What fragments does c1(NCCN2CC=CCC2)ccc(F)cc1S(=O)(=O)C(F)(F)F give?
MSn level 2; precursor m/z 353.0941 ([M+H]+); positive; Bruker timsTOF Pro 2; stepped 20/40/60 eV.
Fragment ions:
**Dominant (>30%)** 110.0968 353.0949
**Intermediate (5-30%)** 122.0404 124.0560 136.0562 137.0634 166.0901 270.0206 299.0481
**Minor (<5%)** 81.0696 96.0808 109.0454 135.0480 165.0828
CCS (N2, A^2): 166.5
